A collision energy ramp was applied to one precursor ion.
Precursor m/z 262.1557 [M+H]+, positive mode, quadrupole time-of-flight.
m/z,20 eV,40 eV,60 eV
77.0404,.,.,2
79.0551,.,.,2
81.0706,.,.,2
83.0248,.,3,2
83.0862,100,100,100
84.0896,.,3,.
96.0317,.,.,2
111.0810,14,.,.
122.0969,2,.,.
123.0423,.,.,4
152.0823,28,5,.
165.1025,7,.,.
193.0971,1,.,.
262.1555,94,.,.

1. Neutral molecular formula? C14H19N3O2
2. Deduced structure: CCCc1nc(-c2noc(C3CCCCC3)n2)co1
